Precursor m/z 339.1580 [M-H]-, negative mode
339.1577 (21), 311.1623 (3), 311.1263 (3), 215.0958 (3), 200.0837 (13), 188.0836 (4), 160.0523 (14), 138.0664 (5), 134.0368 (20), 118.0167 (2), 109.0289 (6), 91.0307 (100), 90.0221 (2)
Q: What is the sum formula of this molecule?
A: C17H20N6O2
Q: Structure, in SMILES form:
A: CCn1ccnc(N2CCC(NC(=O)c3cc(C#N)c[nH]3)CC2)c1=O
Q: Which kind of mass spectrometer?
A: Bruker timsTOF Pro 2
Q: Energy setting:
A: 40 eV
Q: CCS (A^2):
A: 195.2
